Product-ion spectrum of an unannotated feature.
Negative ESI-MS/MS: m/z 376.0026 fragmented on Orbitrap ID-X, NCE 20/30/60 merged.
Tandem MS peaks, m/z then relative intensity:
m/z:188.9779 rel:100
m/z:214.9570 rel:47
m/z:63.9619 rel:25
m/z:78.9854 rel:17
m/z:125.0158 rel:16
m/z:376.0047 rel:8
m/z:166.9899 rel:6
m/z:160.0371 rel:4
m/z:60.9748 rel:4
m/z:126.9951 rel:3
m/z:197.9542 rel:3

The [M-H]- assignment implies a neutral mass of 376.0026 + 1.0073 = 377.0099 Da.
Candidates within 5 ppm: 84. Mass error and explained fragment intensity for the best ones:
C13H8ClN7O3S +0.2 ppm, 100%
C10H11N5O7S2 -0.3 ppm, 100%
C15H11ClF3NO3S -0.4 ppm, 100%
Candidates C15H11ClF3NO3S and C10H11N5O7S2 share identical fragment coverage; final call C15H11ClF3NO3S (-0.4 ppm, RDBE 9).
Top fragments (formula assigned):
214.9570 C8H4ClO3S-, loss of C7H6F3N
188.9779 C7H6ClO2S-, loss of C8H4F3NO
78.9854 CH3O2S-, loss of C14H7ClF3NO
63.9619 O2S-, loss of C15H10ClF3NO
60.9748 CHOS-, loss of C14H9ClF3NO2
Interpreted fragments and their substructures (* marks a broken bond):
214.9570 *C(=O)CS(=O)(=O)c1ccc(Cl)cc1
188.9779 *CS(=O)(=O)c1ccc(Cl)cc1
78.9854 *CS(*)(=O)=O
Confirmed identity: 2-(4-chlorobenzenesulfonyl)-N-[4-(trifluoromethyl)phenyl]acetamide, C15H11ClF3NO3S, O=C(CS(=O)(=O)c1ccc(Cl)cc1)Nc1ccc(C(F)(F)F)cc1
